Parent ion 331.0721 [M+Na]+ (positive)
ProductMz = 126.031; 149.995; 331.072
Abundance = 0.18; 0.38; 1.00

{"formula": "C17H13ClN4", "precursor_ion": "C17H13ClN4Na+", "groups": "benzene ring, pyridine, aryl chloride", "smiles": "Clc1ccc(NN=C(c2ccccc2)c2ccccn2)nc1", "name": "JIB 04", "instrument": "Orbitrap ID-X", "collision_energy": "stepped or merged NCE 20/30/60"}
